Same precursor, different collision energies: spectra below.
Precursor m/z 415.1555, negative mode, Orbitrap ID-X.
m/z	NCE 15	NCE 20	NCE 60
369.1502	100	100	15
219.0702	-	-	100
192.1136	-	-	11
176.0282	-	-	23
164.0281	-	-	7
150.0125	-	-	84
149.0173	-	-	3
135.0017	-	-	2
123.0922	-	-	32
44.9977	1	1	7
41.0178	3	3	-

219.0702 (C10H11N4S-) becomes the base peak at high energy, while 369.1502 (C18H21N6OS-) holds that role at low energy.
Question: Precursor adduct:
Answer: [M+HCOO]-
Question: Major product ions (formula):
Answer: 369.1502 C18H21N6OS-, 219.0702 C10H11N4S-, 192.1136 C10H14N3O-, 176.0282 C8H6N3S-, 150.0125 C6H4N3S-, 123.0922 C7H11N2-
Question: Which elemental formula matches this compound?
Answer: C18H22N6OS
Question: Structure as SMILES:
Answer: CC(C)(C)c1[nH]ncc1C(=O)N1CCN(c2ncnc3sccc23)CC1
